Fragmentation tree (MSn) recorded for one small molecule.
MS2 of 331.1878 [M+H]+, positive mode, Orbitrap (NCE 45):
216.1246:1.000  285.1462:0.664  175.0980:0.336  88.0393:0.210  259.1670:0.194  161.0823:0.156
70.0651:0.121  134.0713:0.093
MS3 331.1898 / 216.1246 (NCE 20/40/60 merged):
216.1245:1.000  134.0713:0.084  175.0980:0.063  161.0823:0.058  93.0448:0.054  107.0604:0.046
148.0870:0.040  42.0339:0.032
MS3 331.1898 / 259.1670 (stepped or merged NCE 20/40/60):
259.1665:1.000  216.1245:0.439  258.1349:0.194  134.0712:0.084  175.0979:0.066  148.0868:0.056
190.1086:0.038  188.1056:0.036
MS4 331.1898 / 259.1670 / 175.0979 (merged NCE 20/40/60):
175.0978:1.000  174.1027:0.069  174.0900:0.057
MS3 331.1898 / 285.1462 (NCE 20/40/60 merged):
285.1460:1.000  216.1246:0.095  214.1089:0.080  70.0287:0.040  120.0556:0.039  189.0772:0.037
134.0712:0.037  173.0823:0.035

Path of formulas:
C16H23N6O2+, minus C5H9NO2 gives C11H14N5+
C16H23N6O2+, minus C3H4O2 gives C13H19N6+, minus C4H8N2 gives C9H11N4+
C16H23N6O2+, minus C2H6O gives C14H17N6O+
Question: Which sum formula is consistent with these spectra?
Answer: C16H22N6O2
Question: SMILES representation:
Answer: CCOC(=O)N1CCN(c2nccnc2-n2nc(C)cc2C)CC1
